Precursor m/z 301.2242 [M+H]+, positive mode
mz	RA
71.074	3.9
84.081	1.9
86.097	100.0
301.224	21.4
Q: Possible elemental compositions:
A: C14H28N4O3 (+2.6 ppm), C12H25FN8 (-5.7 ppm), C14H28F4N2 (-6.5 ppm); 4 CHNOPSFCl formulas within 10 ppm
Q: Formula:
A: C14H28N4O3
Q: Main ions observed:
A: 86.097 C5H12N+; 71.074 C4H9N+
Q: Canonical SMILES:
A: CCC(C(=O)N1CCOC(CN(C)CC(N)=O)C1)N(C)C
Q: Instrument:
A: Bruker timsTOF Pro 2
Q: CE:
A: 20/40/60 eV combined
Q: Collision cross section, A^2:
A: 165.1
